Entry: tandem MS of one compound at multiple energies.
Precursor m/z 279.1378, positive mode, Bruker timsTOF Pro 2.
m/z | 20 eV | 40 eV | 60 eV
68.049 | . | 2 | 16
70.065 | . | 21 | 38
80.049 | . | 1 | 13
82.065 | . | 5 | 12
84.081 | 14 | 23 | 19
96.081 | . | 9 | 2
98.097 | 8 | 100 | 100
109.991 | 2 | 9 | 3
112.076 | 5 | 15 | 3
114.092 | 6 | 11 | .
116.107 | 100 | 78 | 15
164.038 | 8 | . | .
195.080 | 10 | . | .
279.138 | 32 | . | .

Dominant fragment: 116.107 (C6H14NO+) at low energy, 98.097 (C6H12N+) at high energy.
Q: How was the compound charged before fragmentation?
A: [M+H]+
Q: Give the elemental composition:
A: C11H22N2O4S
Q: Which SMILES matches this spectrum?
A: O=S(=O)(NCC1CCCO1)N1CC(C)OC(C)C1
